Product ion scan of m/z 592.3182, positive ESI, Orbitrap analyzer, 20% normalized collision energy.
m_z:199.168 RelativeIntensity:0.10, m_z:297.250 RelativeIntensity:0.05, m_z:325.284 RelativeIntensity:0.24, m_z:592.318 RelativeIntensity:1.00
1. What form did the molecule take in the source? [M+H]+
2. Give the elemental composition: C32H44F3N3O2S
3. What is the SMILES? CCCCCCCCCC(=O)OCCN1CCN(CCCN2c3ccccc3Sc3ccc(C(F)(F)F)cc32)CC1
4. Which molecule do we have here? Fluphenazine decanoate
